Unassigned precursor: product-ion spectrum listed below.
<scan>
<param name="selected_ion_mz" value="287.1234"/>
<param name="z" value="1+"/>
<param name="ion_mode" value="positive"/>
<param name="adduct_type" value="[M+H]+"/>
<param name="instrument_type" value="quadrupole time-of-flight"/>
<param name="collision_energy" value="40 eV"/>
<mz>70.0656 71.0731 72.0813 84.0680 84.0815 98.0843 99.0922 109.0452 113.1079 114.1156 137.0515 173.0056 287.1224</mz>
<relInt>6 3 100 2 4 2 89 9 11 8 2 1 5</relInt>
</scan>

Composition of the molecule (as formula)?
C13H19FN2O2S
Compound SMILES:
CCN1CCN(S(=O)(=O)c2ccc(F)c(C)c2)CC1
